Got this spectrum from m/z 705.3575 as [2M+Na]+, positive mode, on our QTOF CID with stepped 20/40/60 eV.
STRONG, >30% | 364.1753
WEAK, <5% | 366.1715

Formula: C18H23N5O2
Fragments: 364.1753 C18H23N5NaO2+
